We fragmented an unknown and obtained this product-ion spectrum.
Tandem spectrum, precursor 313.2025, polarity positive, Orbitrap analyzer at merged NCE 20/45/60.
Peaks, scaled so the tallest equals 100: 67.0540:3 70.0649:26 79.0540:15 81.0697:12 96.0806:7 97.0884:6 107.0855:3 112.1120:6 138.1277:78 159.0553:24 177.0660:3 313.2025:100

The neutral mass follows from [M+H]+ as 313.2025 - 1.0073 = 312.1952 Da.
Against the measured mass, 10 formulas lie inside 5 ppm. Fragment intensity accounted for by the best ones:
C18H24N4O +0.7 ppm, 98%
C15H25FN4O2 -3.0 ppm, 85%
C16H29N2O2P -4.6 ppm, 85%
In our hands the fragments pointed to C18H24N4O: +0.7 ppm, RDBE 9.
Assign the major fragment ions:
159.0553 C9H7N2O+, loss of C9H18N2
138.1277 C9H16N+, loss of C9H9N3O
97.0884 C6H11N+, loss of C12H14N3O
96.0806 C6H10N+, loss of C12H15N3O
81.0697 C6H9+, loss of C12H16N4O
79.0540 C6H7+, loss of C12H18N4O
70.0649 C4H8N+, loss of C14H17N3O
Putative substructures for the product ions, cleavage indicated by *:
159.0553 *C(=O)c1nn(C)c2ccccc12
138.1277 *C1CC2CCCC(C1)N2C
97.0884 *C1CCCC(*)N1C
96.0806 *C1CCCC(*)N1C
Identified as granisetron (C18H24N4O); SMILES: N1(C)C2CCCC1CC(NC(=O)c1nn(C)c3ccccc13)C2
